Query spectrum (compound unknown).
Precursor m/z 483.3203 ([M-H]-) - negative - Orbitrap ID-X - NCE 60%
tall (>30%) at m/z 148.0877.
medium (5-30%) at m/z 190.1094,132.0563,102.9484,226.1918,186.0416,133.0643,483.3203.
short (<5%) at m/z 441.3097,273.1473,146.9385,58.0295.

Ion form [M-H]-; neutral M computed as 483.3203 + 1.0073 = 484.3276.
Filtering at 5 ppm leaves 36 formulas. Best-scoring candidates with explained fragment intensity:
C25H40N8O2 +0.3 ppm, 92%
C22H41FN8O3 -2.0 ppm, 88%
C23H45N6O3P -3.1 ppm, 86%
C24H45ClN6O2 -3.5 ppm, 86%
C25H40N8O2 (+0.3 ppm, RDBE 10) gives the best fit to the product ions.
Candidate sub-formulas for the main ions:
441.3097 C23H37N8O-, loss of ketene (C2H2O)
273.1473 C13H17N6O-, loss of C12H22N2O
226.1918 C12H24N3O-, loss of C13H15N5O
190.1094 C9H12N5-, loss of C16H27N3O2
186.0416 C8H4N5O-, loss of C17H35N3O
148.0877 C8H10N3-, loss of C17H29N5O2
133.0643 C7H7N3-, loss of C18H32N5O2
58.0295 C2H4NO-, loss of C23H35N7O
Give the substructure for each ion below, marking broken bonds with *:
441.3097 *NC1CC(NC(C)(C)C)CCC1N1CCC(Nc2ncnc3cc(C(C)(C)C)nn23)C1=O
273.1473 *N1CCC(Nc2ncnc3cc(C(C)(C)C)nn23)C1=O
226.1918 *N(*)C1CCC(NC(C)(C)C)CC1NC(C)=O
190.1094 *Nc1ncnc2cc(C(C)(C)C)nn12
Candidate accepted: CC(=O)NC1CC(NC(C)(C)C)CCC1N1CCC(Nc2ncnc3cc(C(C)(C)C)nn23)C1=O, C25H40N8O2.
